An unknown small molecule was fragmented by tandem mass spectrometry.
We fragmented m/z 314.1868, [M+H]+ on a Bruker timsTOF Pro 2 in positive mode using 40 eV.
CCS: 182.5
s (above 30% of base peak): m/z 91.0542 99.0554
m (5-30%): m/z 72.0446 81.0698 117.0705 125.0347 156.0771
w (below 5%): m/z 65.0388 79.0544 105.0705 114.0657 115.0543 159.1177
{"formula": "C18H23N3O2", "smiles": "C1CC(N(C)C(=O)Nc2cc(C)on2)CCC1c1ccccc1"}
